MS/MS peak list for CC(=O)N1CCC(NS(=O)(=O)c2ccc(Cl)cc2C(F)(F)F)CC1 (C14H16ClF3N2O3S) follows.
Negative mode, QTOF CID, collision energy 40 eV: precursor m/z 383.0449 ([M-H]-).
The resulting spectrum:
125.0162:0.082
174.9769:0.029
178.0409:0.022
178.9880:0.448
188.0271:0.081
193.0031:0.028
193.9985:0.284
194.9826:0.054
217.0524:0.038
220.0143:0.335
228.0389:0.182
237.0576:0.024
242.0038:0.167
248.0464:0.024
257.9607:0.038
277.0719:1.000
313.0416:0.034
319.0827:0.102
341.0346:0.106
383.0446:0.165
